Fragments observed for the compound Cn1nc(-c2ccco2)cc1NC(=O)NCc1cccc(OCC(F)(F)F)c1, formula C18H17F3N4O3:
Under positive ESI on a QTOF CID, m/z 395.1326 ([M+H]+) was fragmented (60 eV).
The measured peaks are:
{"mz": [92.0497, 95.0615, 105.0453, 106.0535, 107.0605, 109.0766, 119.0610, 120.0537, 121.0409, 134.0475, 135.0558, 136.0875, 149.0589, 162.0669, 164.0824, 190.0613],
 "intensity": [471, 103, 175, 143, 91, 130, 999, 141, 316, 98, 254, 300, 244, 662, 294, 263],
 "ann": ["C6H6N+", "", "", "", "C6H7N2+", "", "", "C6H6N3+", "", "C7H6N2O+", "C7H7N2O+", "", "C9H9O2+", "", "C8H10N3O+", "C9H8N3O2+"]}
CCS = 187.0
